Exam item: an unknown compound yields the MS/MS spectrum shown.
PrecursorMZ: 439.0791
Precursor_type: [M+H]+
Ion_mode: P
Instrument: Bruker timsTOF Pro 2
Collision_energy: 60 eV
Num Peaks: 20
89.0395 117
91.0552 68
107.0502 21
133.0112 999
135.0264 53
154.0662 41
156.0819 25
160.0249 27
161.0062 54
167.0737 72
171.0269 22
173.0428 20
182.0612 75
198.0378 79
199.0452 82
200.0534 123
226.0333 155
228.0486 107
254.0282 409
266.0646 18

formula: C22H18N2O4S2
smiles: Cc1ccc(S(C)(=O)=O)cc1NC(=O)c1sc(-c2ccco2)nc1-c1ccccc1
